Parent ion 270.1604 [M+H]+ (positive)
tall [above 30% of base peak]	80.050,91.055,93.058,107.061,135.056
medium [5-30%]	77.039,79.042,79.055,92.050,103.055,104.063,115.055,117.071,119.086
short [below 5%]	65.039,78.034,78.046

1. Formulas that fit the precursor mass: C16H19N3O (+1.2 ppm), C13H20FN3O2 (-3.1 ppm), C11H19F4N3 (+6.0 ppm), C9H16FN9 (+6.9 ppm), C11H25FNO3P (-9.2 ppm); 13 CHNOPSFCl formulas within 10 ppm
2. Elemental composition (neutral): C16H19N3O
3. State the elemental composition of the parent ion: C16H20N3O+
4. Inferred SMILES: CCc1ccc(CNC(=O)NCc2ccncc2)cc1
5. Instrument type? Bruker timsTOF Pro 2
6. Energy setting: 60 eV
7. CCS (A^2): 172.6
